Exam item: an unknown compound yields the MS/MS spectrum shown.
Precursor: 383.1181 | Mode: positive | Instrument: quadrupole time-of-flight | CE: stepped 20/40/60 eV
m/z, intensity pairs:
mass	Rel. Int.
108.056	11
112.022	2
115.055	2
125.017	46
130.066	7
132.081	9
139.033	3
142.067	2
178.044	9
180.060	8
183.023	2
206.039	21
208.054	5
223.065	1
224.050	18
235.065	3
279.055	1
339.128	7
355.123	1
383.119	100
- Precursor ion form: [M+H]+
- Neutral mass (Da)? 382.1100
- Which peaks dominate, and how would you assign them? 206.039 C9H8N3OS+, 178.044 C8H8N3S+, 125.017 C5H5N2S+
- m/z 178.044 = C8H8N3S+
- So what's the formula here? C19H18N4O3S
- Annotated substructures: carboxylic acid; amide; benzene ring; pyrazole; thiazole
- Candidate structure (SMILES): Cn1cc(-c2nc(C)c(C(=O)N3Cc4ccccc4CC3C(=O)O)s2)cn1
